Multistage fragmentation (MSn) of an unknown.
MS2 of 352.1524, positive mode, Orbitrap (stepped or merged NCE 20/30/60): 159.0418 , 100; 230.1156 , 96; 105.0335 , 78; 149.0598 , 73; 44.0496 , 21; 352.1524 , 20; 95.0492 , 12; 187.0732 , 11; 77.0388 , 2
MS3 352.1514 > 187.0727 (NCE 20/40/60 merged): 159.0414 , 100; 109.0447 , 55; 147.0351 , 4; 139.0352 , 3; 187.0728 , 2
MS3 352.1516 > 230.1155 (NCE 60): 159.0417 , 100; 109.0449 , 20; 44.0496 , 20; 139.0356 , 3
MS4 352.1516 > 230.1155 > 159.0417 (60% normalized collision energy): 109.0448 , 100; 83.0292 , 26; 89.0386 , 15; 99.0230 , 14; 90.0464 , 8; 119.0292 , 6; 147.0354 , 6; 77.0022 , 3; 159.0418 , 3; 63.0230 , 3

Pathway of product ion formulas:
C19H21F3NO2+ -(C9H11NO2)-> C10H10F3+
C19H21F3NO2+ -(C7H6O2)-> C12H15F3N+ -(C4H9N)-> C8H6F3+
{"adduct": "[M+H]+", "formula": "C19H20F3NO2", "name": "benfluorex", "smiles": "CC(Cc1cccc(C(F)(F)F)c1)NCCOC(=O)c1ccccc1"}
